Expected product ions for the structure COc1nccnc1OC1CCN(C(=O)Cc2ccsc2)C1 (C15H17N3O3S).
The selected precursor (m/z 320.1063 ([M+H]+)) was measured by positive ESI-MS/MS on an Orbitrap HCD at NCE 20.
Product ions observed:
70.0648; 100% <C4H8N+>
127.0498; 10% <C5H7N2O2+>
193.0771; 5%
194.0632; 31% <C10H12NOS+>
320.1058; 8% <C15H18N3O3S+>
